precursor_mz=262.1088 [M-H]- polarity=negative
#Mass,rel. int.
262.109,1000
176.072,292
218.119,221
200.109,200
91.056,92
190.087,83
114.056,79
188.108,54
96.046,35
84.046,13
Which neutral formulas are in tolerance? C14H17NO4 (+1.2 ppm), C9H18ClN5O2 (+4.5 ppm), C12H22FNS2 (-6.4 ppm), C7H14FN7O3 (+7.1 ppm), C5H16F3N7S (+7.9 ppm); 14 CHNOPSFCl formulas within 10 ppm
Candidate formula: C14H17NO4
Which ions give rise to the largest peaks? 218.119 C13H16NO2-, 200.109 C13H14NO-, 190.087 C11H12NO2-, 176.072 C10H10NO2-, 91.056 C7H7-
Groups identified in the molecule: carboxylic acid; amide; benzene ring
Translate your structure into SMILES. O=C(O)c1cccc(CCNC(=O)C2CCCO2)c1
Instrument: Bruker timsTOF Pro 2
Which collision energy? 20 eV
